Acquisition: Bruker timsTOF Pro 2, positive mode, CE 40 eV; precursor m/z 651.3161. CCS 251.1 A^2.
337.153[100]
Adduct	[2M+Na]+
Formula	C18H22N2O3
Precursor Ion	C36H44N4NaO6+
Fragments	337.153 C18H22N2NaO3+
